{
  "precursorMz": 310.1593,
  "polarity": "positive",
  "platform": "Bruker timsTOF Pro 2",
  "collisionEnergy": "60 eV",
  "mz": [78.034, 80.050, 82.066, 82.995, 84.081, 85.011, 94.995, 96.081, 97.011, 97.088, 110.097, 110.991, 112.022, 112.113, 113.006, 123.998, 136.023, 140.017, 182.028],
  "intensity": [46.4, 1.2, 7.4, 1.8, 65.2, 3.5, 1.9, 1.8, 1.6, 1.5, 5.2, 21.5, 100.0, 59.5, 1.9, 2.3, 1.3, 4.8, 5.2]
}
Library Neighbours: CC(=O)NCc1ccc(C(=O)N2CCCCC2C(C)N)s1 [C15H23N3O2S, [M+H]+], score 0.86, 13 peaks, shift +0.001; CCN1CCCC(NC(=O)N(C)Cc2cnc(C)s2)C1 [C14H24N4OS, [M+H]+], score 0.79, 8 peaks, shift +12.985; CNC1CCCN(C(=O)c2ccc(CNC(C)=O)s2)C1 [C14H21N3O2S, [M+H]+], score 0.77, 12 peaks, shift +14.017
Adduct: [M+H]+
Candidate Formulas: C13H17F2N7 (+2.2 ppm), C15H23N3O2S (+3.0 ppm), C7H19F4N7O2 (-5.2 ppm), C8H20FN9OS (+8.0 ppm); 25 CHNOPSFCl formulas within 10 ppm
Formula: C15H23N3O2S
Fragments: 112.113 C7H14N+, 112.022 C5H6NS+, 84.081 C5H10N+
Rdbe: 6
Smiles: CCN1CCCC(NC(=O)c2ccc(CNC(C)=O)s2)C1
